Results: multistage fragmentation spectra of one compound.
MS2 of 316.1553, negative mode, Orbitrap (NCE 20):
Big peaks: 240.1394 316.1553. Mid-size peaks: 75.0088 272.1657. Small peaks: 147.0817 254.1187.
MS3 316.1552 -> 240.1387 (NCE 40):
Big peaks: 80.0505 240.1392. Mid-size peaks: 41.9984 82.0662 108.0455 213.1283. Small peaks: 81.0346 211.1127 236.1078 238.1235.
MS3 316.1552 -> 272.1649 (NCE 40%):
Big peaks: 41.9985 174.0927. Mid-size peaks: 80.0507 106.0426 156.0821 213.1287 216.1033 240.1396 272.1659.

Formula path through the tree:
C18H22NO4- -(C2H4O3)-> C16H18NO-
C18H22NO4- -(CO2)-> C17H22NO2-
Adduct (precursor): [M-H]-. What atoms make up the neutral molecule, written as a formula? C18H23NO4. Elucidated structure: COCC1(C(=O)O)CCN(C(=O)c2ccc3c(c2)CCCC3)C1.
